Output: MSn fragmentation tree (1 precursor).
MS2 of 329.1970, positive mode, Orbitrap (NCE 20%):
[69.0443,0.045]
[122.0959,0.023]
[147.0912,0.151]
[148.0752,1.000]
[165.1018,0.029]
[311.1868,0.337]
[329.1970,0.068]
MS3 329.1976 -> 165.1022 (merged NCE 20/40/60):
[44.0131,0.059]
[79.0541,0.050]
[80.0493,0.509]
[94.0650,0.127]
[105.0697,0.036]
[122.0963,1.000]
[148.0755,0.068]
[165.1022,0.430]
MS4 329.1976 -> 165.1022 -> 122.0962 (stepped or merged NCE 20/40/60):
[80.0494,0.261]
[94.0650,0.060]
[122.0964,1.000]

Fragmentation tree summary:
C18H25N4O2+ -(C9H12N2O)-> C9H13N2O+ -(CHNO)-> C8H12N+
Q: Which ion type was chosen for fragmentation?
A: [M+H]+
Q: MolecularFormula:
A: C18H24N4O2
Q: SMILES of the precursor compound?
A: O=C(NC1CC(Cn2cccn2)CC1O)c1cc2n(c1)CCCC2
